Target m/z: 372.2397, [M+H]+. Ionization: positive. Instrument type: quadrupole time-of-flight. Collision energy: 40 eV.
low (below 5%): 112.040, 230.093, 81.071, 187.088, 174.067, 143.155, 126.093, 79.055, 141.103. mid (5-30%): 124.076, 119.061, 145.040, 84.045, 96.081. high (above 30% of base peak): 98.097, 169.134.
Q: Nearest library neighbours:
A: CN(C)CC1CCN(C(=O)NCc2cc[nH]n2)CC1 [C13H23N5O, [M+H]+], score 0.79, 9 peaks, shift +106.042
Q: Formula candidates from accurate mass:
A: C20H29N5O2 (+0.8 ppm), C18H34N3O3P (-3.7 ppm), C14H34ClN5O4 (+6.7 ppm), C13H34N5O5P (+7.2 ppm); 29 CHNOPSFCl formulas within 10 ppm
Q: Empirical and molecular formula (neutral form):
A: C20H29N5O2
Q: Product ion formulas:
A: 169.134 C9H17N2O+, 145.040 C8H5N2O+, 124.076 C7H10NO+, 119.061 C7H7N2+, 98.097 C6H12N+
Q: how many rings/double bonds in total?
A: 9
Q: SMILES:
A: CC(CNC(=O)N1CCC(CN(C)C)CC1)c1nc(-c2ccccc2)no1
